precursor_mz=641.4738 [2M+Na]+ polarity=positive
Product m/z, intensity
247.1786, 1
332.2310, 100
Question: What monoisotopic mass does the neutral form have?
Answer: 309.2416
Question: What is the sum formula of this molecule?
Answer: C17H31N3O2
Question: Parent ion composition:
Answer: C34H62N6NaO4+
Question: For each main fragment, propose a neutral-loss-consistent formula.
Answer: 332.2310 C17H31N3NaO2+
Question: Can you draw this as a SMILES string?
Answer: CC1CCCN(C(=O)C2CCCN(C(=O)NC(C)C)C2)CC1
Question: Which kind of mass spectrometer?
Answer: Bruker timsTOF Pro 2
Question: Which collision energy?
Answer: 20/40/60 eV combined
Question: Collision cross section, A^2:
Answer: 253.6
